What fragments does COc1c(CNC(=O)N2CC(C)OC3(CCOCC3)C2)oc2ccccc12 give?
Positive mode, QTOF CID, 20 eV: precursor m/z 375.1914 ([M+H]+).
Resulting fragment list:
|| MZ || int || assignment ||
|| 161.060 || 100 || C10H9O2+ ||
|| 227.140 || 27 || C11H19N2O3+ ||
|| 198.113 || 23 || C10H16NO3+ ||
|| 343.166 || 9 || C19H23N2O4+ ||
|| 375.193 || 5 || C20H27N2O5+ ||
CCS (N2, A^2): 189.5
